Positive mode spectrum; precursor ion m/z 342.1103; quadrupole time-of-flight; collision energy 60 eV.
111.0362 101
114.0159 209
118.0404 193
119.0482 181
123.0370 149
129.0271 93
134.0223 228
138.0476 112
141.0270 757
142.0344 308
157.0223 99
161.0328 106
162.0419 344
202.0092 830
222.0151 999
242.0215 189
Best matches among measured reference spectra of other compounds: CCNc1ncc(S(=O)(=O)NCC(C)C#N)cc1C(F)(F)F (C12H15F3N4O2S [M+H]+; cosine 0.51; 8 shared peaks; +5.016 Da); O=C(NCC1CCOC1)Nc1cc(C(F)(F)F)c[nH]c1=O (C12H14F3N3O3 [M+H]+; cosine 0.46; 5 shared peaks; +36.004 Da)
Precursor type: [M+H]+
Formulas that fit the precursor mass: C12H18F3N3O3S (+2.7 ppm), C10H20F4NO5P (+4.4 ppm), C10H18ClF2N7S (+8.6 ppm); 80 CHNOPSFCl formulas within 10 ppm
Determine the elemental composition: C12H18F3N3O3S
Annotate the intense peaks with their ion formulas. 242.0215 C6H7F3N3O2S+, 161.0328 C6H4F3N2+
Neutral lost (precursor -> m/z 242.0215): C6H12O
Inferred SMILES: CCNc1ncc(S(=O)(=O)NC(CC)CO)cc1C(F)(F)F
Identified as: 6-(ethylamino)-N-[(2R)-1-hydroxybutan-2-yl]-5-(trifluoromethyl)pyridine-3-sulfonamide
